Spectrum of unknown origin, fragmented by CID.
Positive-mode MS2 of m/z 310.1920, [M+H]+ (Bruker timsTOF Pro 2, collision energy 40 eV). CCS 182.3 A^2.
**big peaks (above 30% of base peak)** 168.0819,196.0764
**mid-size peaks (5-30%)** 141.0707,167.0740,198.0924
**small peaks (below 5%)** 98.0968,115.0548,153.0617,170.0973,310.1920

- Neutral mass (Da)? 309.1841
- Elemental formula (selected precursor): C19H24N3O+
- Top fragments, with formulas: 198.0924 C13H12NO+, 196.0764 C13H10NO+, 168.0819 C12H10N+
- Assignment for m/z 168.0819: C12H10N+
- Which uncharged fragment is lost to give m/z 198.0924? C6H12N2
- State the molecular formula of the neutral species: C19H23N3O
- RDBE: 10
- Annotated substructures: amide, primary amine, benzene ring, pyridine, piperidine
- Identify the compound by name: 1-[1-(2-methyl-6-phenylpyridine-3-carbonyl)piperidin-4-yl]methanamine
- Proposed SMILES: Cc1nc(-c2ccccc2)ccc1C(=O)N1CCC(CN)CC1
